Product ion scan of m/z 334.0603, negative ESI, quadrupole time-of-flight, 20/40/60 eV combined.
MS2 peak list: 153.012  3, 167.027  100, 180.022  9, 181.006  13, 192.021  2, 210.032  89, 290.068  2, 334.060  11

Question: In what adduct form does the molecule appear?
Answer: [M-H]-
Question: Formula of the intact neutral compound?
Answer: C15H14ClN3O4
Question: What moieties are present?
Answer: carboxylic acid; amide; benzene ring; pyrazole; aryl chloride
Question: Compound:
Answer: 2-[3-(6-chloro-3,4-dihydro-2H-1-benzopyran-3-amido)-1H-pyrazol-1-yl]acetic acid
Question: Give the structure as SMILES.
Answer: O=C(O)Cn1ccc(NC(=O)C2COc3ccc(Cl)cc3C2)n1
